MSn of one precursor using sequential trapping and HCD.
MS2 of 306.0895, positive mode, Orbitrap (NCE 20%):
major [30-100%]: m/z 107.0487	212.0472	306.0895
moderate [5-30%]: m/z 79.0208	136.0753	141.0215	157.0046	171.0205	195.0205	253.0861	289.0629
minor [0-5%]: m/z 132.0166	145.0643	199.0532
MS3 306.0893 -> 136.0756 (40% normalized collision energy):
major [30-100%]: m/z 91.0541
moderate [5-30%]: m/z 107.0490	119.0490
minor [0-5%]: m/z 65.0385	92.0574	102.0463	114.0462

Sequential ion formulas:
C16H17ClNO3+ -(C8H7ClO2)-> C8H10NO+
Determine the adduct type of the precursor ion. [M+H]+. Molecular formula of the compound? C16H16ClNO3. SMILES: Oc1ccc(C2CNCCc3c2cc(O)c(O)c3Cl)cc1. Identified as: fenoldopam.
